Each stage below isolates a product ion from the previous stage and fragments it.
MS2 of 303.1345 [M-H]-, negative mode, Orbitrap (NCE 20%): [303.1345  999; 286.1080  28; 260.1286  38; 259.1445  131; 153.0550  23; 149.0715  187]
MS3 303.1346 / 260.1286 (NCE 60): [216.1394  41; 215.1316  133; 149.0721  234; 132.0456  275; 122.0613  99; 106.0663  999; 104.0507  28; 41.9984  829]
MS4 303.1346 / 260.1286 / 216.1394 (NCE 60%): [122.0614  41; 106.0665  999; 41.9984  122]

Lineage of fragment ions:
C16H19N2O4-, minus CHNO gives C15H18NO3-, minus CO2 gives C14H18NO-
{"formula": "C16H20N2O4", "smiles": "C1C(C(=O)O)CCCC1C(=O)Nc1ccc(CC(N)=O)cc1"}
